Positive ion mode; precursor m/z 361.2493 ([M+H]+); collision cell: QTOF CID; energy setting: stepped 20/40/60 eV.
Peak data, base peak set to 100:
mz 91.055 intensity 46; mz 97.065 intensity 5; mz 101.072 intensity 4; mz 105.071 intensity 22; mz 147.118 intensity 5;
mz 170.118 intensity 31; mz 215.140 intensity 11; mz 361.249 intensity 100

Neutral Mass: 360.2413
Precursor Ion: C21H33N2O3+
Fragments: 170.118 C9H16NO2+; 105.071 C8H9+; 91.055 C7H7+
Diagnostic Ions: 91.055 = benzyl/tropylium
Formula: C21H32N2O3
Smiles: CC(C)CC(NC(=O)CN1CCOC2(CCOCC2)C1)c1ccccc1
